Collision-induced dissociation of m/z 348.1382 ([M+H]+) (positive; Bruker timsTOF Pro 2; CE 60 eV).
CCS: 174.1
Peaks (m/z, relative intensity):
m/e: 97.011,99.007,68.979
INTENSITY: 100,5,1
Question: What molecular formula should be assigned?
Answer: C17H21N3O3S
Question: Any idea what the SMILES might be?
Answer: CNC(=O)NC(=O)CN(C)Cc1ccc(OCc2cccs2)cc1
